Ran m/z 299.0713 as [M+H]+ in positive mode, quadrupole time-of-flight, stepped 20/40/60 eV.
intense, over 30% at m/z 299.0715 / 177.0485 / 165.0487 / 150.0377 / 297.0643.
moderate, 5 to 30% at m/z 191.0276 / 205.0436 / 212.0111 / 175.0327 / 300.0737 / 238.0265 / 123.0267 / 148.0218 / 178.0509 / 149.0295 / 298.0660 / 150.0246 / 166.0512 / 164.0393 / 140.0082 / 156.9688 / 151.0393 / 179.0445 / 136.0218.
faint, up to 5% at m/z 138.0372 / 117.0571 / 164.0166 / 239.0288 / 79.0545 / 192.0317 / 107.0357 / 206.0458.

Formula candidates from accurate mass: C13H10N6OS (+1.2 ppm), C9H13ClF2N4O3 (-1.3 ppm), C12H12ClFN4O2 (+2.5 ppm), C11H12FN4O3P (+3.1 ppm), C12H21Cl2O2P (-5.4 ppm); 59 CHNOPSFCl formulas within 10 ppm. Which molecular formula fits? C13H10N6OS. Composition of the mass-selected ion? C13H11N6OS+. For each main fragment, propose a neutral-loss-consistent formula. 205.0436 C10H9N2OS+; 191.0276 C9H7N2OS+; 177.0485 C9H9N2S+; 165.0487 C8H9N2S+; 150.0377 C8H8NS+. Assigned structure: Cc1cccc2sc(NC(=O)Cn3cnc(C#N)n3)nc12.
